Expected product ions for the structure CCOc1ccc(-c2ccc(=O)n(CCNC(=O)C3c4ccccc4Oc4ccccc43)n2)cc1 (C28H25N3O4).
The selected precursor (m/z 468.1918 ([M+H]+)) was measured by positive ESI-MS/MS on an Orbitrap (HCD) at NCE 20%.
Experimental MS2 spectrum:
below 5%: 260.139 [C14H18N3O2+]. 5-30%: 243.113 [C14H15N2O2+] 252.102 [C16H14NO2+] 468.191 [C28H26N3O4+]. above 30% of base peak: 181.065 [C13H9O+].
